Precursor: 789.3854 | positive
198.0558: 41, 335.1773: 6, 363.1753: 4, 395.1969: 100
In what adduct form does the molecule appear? [2M+H]+
Predicted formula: C23H26N2O4
Report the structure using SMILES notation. COC(=O)C1CCC2CN(C(=O)c3ccc(Oc4cccnc4)cc3)CCC2C1
Which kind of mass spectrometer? Bruker timsTOF Pro 2
CE: 60 eV
CCS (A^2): 281.2
